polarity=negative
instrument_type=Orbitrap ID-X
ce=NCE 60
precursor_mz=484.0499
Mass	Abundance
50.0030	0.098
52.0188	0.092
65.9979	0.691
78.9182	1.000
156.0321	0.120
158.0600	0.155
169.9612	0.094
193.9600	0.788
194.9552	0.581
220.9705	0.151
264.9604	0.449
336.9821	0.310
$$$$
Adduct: [M-H]-
Formula: C22H20BrN3O5
Fragments: 336.9821 C13H10BrN2O4-, 264.9604 C10H6BrN2O2-, 220.9705 C9H6BrN2-, 78.9182 Br-, 65.9979 C3NO-, 52.0188 C3H2N-, 50.0030 C3N-
Diagnostic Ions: 78.9182 = bromide
Smiles: CCOC(=O)c1nn(-c2cccc(Br)c2)c(=O)cc1OCC(=O)NCc1ccccc1
